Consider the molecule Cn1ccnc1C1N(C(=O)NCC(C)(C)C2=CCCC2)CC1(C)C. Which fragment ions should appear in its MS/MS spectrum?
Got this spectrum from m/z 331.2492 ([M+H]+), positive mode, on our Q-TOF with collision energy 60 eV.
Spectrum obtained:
>30%:
137.1075
5-30%:
122.0840 / 107.0607 / 121.0762 / 83.0608
<5%:
95.0617 / 94.0654
